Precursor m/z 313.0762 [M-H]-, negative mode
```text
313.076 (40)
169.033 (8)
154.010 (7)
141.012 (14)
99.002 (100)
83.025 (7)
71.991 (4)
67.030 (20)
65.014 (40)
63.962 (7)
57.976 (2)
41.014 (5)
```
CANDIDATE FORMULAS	C14H16ClFN2O3 (+0.4 ppm), C15H14N4O2S (-0.9 ppm), C15H20ClO3P (-1.2 ppm), C15H11F5N2 (-2.4 ppm), C16H15N2O3P (+4.6 ppm); 30 CHNOPSFCl formulas within 5 ppm
FORMULA	C15H14N4O2S
SMILES	C(CCC(=O)Nc1nccs1)c1nc(-c2ccccc2)no1
INSTRUMENT	Orbitrap ID-X, MSn scans merged into one pseudo-MS2
COLLISION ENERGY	merged NCE 20/30/40/60
